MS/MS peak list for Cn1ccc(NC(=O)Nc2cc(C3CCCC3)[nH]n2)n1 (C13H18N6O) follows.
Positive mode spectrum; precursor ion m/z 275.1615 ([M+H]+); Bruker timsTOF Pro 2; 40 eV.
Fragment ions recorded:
intense (30-100%) | 84.0561 [C3H6N3+] 98.0716 [C4H8N3+] 124.0511 [C5H6N3O+] 152.1188 [C8H14N3+] 178.0982 [C9H12N3O+]
moderate (5-30%) | 81.0452 [C4H5N2+] 96.0558 [C4H6N3+] 110.0353 [C4H4N3O+]
faint (0-5%) | 69.0707 [C5H9+] 83.0481 94.0659 189.0894 [C8H9N6+]
Ion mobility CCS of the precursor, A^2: 167.8
